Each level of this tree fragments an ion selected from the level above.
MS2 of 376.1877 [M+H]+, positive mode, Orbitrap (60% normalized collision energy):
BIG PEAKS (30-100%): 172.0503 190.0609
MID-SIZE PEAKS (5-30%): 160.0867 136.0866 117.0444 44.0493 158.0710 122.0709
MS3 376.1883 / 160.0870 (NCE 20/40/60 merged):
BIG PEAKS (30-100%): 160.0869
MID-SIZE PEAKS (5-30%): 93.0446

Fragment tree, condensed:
C20H22N7O+, minus C11H12N4O gives C9H10N3+
Question: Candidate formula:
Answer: C20H21N7O
Question: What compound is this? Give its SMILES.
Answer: Cc1ccnc(N2CC3CN(C(=O)c4cnn(-c5ccccc5)n4)CC3C2)n1
